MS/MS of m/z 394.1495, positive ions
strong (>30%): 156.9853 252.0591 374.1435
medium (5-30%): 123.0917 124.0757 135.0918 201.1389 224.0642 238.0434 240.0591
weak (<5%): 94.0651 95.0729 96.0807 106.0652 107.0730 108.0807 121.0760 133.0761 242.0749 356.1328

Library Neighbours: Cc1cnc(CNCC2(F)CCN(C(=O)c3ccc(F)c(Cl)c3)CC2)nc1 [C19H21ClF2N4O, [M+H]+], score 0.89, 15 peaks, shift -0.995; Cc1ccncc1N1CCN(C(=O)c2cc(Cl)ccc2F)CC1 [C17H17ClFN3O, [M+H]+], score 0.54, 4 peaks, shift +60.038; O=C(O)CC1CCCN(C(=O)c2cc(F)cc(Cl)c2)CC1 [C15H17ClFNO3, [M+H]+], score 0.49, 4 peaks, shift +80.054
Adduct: [M+H]+
Candidate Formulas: C14H28N5O2PS2 (+0.1 ppm), C20H22ClF2N3O (+0.7 ppm), C12H26ClF2N5O3S (+2.4 ppm), C16H24FNO9 (-3.3 ppm), C23H21ClFN3 (+3.6 ppm); 61 CHNOPSFCl formulas within 5 ppm
Formula: C20H22ClF2N3O
Fragments: 374.1435 C20H22ClFN3O+, 252.0591 C13H12ClFNO+, 238.0434 C12H10ClFNO+, 156.9853 C7H3ClFO+, 124.0757 C7H10NO+
Rdbe: 10
Smiles: c1(Cl)cc(C(=O)N2CCC(F)(CNCc3ccc(C)cn3)CC2)ccc1F
Name: Befiradol
Instrument: Orbitrap ID-X
Collision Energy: 30% (normalized)
